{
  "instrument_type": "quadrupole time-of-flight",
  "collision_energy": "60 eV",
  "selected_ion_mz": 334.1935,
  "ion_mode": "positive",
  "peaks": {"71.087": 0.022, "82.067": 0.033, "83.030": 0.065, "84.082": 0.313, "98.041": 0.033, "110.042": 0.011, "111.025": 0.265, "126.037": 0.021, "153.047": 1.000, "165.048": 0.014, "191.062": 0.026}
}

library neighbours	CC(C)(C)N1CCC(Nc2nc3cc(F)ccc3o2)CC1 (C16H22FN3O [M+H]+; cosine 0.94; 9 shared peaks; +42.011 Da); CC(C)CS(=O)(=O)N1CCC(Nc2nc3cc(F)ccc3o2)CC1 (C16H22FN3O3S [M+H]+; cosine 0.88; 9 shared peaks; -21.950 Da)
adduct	[M+H]+
neutral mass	333.1853
formula	C18H24FN3O2
precursor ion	C18H25FN3O2+
fragments	153.047 C7H6FN2O+; 84.082 C5H10N+; 82.067 C5H8N+
diagnostic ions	84.082 = tetrahydropyridinium (piperidine type)
smiles	CCC(CC)C(=O)N1CCC(Nc2nc3cc(F)ccc3o2)CC1
